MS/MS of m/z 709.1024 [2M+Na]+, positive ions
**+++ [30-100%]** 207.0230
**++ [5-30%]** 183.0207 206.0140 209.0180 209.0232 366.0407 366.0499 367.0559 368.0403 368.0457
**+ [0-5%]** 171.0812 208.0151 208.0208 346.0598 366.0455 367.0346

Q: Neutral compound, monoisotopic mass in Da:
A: 343.0558
Q: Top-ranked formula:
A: C14H15ClFN3O2S
Q: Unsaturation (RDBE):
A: 8
Q: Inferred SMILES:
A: S(=O)(=O)(c1cnn(CC)c1)N1CCCc2c(Cl)ccc(F)c21
Q: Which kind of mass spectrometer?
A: Bruker timsTOF Pro 2
Q: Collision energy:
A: 60 eV
Q: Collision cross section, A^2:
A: 254.6
